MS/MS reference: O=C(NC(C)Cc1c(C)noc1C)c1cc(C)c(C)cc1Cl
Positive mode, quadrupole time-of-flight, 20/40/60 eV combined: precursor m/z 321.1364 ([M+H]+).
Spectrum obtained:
Intense, > 30 %: 167.027 [C9H8ClO+]
Moderate, 5–30 %: 139.032 [C8H8Cl+] 321.138 [C17H22ClN2O2+] 138.092 [C8H12NO+] 103.055 [C8H7+] 96.081 [C6H10N+]
Faint, ≤ 5 %: 77.039 [C6H5+]
